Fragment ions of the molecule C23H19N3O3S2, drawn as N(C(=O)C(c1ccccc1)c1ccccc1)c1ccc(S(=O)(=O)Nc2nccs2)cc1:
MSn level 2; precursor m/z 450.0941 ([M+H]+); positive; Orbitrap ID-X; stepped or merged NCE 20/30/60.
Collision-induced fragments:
strong (>30%): 92.0492 [C6H6N+] 108.0441 156.0113 [C6H6NO2S+] 167.0855 [C13H11+]
medium (5-30%): 100.0086 [C3H4N2S+] 101.0166 [C3H5N2S+] 105.0332 [C7H5O+] 140.0164 [C6H6NOS+] 165.0699 [C13H9+] 286.1232 [C20H16NO+] 350.0848 [C20H16NO3S+] 450.0942 [C23H20N3O3S2+]
